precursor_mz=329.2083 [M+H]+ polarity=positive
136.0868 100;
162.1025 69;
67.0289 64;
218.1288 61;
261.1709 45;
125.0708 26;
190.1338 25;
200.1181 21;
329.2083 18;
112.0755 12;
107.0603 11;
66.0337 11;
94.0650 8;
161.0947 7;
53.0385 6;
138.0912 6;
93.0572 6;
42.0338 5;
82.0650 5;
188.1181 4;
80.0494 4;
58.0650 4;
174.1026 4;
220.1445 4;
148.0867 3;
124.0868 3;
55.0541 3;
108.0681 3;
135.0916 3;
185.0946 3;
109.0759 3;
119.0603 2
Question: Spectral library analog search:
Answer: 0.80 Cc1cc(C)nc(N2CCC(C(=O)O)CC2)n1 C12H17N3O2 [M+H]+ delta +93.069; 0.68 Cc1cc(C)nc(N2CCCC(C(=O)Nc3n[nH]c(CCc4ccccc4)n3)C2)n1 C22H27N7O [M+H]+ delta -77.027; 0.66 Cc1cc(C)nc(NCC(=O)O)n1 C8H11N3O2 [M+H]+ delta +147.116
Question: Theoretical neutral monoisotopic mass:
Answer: 328.2012
Question: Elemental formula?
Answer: C17H24N6O
Question: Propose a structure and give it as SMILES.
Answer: O=C(NCCn1cccn1)C1CCN(c2nc(C)cc(C)n2)CC1
Question: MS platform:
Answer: Orbitrap ID-X, MSn scans merged into one pseudo-MS2
Question: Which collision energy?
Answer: merged NCE 20/30/40/60
